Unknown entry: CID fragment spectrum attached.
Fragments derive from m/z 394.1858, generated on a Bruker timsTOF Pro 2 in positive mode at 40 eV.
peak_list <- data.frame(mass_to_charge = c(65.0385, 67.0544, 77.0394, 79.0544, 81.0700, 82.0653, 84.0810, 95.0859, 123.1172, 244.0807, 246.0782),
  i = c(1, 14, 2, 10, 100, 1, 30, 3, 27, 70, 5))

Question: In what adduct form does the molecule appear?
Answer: [M+H]+
Question: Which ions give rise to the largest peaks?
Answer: 244.0807 C11H15FNO2S+, 123.1172 C9H15+, 84.0810 C5H10N+, 81.0700 C6H9+, 79.0544 C6H7+, 67.0544 C5H7+
Question: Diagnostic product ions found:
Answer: 84.0810 = tetrahydropyridinium (piperidine type)
Question: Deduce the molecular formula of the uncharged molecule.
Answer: C21H28FNO3S
Question: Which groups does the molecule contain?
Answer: amide, sulfone, benzene ring, piperidine, aryl fluoride
Question: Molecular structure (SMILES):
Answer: C1CN(C(=O)C2CCC3(CCC3)CC2)CCC1S(=O)(=O)c1ccc(F)cc1
